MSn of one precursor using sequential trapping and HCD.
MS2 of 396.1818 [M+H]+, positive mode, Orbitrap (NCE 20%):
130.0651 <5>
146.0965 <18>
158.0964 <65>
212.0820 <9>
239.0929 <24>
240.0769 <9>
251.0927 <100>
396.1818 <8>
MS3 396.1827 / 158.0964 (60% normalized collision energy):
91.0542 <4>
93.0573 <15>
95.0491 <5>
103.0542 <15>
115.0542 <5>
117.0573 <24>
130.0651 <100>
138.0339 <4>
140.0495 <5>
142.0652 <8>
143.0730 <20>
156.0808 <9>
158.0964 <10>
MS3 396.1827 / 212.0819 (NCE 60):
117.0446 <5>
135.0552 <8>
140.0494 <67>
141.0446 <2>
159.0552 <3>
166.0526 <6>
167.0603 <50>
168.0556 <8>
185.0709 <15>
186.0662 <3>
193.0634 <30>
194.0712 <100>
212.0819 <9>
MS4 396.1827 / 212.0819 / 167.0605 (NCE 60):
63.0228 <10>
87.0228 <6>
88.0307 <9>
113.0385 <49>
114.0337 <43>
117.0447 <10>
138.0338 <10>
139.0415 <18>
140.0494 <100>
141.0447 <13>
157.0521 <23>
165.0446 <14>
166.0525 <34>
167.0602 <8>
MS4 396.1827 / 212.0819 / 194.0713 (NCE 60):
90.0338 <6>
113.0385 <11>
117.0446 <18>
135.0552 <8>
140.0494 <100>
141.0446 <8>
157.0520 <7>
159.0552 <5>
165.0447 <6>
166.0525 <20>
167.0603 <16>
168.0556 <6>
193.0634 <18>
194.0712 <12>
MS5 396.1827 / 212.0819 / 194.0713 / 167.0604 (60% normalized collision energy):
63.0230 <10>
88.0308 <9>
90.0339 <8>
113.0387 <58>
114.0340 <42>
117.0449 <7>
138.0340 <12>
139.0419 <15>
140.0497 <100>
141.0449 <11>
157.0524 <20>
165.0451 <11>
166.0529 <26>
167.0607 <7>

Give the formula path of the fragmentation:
C24H22N5O+, minus C13H10N4O gives C11H12N+
C24H22N5O+, minus C12H12N2 gives C12H10N3O+, minus CH3NO gives C11H7N2+
C24H22N5O+, minus C12H12N2 gives C12H10N3O+, minus H2O gives C12H8N3+, minus CHN gives C11H7N2+
Suggest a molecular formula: C24H21N5O
Annotation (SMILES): O=C(c1cc(-c2cnc3[nH]ccc3c2)ccn1)N1CC2(CCC2)C1c1cccnc1
